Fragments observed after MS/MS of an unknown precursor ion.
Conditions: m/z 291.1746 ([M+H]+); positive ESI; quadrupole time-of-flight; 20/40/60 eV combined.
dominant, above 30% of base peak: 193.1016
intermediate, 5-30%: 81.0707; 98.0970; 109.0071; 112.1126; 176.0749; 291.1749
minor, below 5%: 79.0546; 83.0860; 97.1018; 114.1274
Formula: C13H26N2O3S
Rdbe: 2
Name: N-(4-hydroxycyclohexyl)-3,5-dimethylpiperidine-1-sulfonamide
Smiles: CC1CC(C)CN(S(=O)(=O)NC2CCC(O)CC2)C1
